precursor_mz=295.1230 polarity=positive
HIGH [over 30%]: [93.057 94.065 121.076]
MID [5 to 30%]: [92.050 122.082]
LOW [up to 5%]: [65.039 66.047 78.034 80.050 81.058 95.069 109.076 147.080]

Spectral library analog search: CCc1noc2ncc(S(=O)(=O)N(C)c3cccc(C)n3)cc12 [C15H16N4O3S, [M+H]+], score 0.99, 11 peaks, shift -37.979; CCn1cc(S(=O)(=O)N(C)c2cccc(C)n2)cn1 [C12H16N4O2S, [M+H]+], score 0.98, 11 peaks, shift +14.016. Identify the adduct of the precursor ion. [M+H]+. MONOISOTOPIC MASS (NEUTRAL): 294.1150. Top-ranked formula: C13H18N4O2S. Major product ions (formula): 121.076 C7H9N2+; 94.065 C6H8N+; 93.057 C6H7N+; 92.050 C6H6N+; 80.050 C5H6N+. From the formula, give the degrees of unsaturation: 7. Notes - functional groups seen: sulfonamide, pyridine, imidazole. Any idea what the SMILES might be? CCn1cc(S(=O)(=O)N(C)c2cccc(C)n2)nc1C. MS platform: Bruker timsTOF Pro 2. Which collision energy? 60 eV. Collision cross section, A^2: 163.1.
